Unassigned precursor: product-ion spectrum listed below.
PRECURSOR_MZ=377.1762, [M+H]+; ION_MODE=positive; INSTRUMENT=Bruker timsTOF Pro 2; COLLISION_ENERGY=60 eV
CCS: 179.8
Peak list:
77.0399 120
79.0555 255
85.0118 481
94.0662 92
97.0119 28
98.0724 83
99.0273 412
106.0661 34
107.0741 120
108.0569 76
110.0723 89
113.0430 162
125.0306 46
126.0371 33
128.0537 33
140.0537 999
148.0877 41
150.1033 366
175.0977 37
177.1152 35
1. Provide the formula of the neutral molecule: C17H24N6O2S
2. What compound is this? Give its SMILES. C1CCN(c2ccn(C)n2)C(=O)C1NC(=O)NCc1nc(C(C)C)cs1
3. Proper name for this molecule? 1-[1-(1-methyl-1H-pyrazol-3-yl)-2-oxopiperidin-3-yl]-3-{[4-(propan-2-yl)-1,3-thiazol-2-yl]methyl}urea
